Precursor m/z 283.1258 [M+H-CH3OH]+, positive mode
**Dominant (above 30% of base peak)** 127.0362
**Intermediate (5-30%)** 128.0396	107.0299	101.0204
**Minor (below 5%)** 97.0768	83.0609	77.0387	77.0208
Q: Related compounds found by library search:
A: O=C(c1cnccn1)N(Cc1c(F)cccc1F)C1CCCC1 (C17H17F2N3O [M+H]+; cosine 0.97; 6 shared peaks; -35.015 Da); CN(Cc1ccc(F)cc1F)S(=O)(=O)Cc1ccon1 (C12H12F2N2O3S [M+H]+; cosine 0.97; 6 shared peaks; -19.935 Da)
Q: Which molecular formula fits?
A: C15H20F2N2O3
Q: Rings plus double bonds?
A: 6
Q: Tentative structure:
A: COC(OC)C(=O)N1CCN(Cc2c(F)cccc2F)CC1
Q: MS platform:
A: Bruker timsTOF Pro 2
Q: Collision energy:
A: 60 eV
Q: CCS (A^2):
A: 159.9
